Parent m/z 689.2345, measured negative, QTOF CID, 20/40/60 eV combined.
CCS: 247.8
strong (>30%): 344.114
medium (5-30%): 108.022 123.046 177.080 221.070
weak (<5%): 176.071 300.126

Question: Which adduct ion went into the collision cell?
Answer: [2M-H]-
Question: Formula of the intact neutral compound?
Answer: C18H19NO6
Question: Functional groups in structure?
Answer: carboxylic acid; amide; methoxy; benzene ring; pyrrolidine; furan
Question: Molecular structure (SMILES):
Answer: c1cc(COc2ccccc2OC)oc1C(=O)N1CCCC1C(=O)O
